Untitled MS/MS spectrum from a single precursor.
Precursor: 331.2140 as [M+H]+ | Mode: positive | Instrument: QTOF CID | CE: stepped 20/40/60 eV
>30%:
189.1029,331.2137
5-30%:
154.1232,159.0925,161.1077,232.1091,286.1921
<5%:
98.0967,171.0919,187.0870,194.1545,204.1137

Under [M+H]+, neutral M equals 331.2140 - 1.0073 = 330.2067 Da.
My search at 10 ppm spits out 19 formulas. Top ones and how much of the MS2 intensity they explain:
C9H28FN8O2P +3.1 ppm, 92%
C18H26N4O2 +3.5 ppm, 100%
C13H27ClN8 +6.1 ppm, 44%
The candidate C18H26N4O2 wins on explained fragment intensity; error +3.5 ppm, RDBE 8.
Which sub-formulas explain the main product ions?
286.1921 C17H24N3O+, loss of formamide (or NH3 + CO) (CH3NO)
232.1091 C12H14N3O2+, loss of C6H13N
194.1545 C12H20NO+, loss of C6H7N3O
189.1029 C11H13N2O+, loss of C7H14N2O
161.1077 C10H13N2+, loss of C8H14N2O2
159.0925 C10H11N2+, loss of C8H16N2O2
154.1232 C9H16NO+, loss of C9H11N3O
Parts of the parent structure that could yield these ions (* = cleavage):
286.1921 *c1cc(N2CCC(C(=O)N3CCCC(C)C3)CC2)ccn1
232.1091 *C(=O)C1CCN(c2ccnc(C(N)=O)c2)CC1
194.1545 *CCC(CC*)C(=O)N1CCCC(C)C1
161.1077 *c1cc(N2CCC(*)CC2)ccn1
Candidate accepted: CC1CCCN(C(=O)C2CCN(c3ccnc(C(N)=O)c3)CC2)C1, C18H26N4O2.
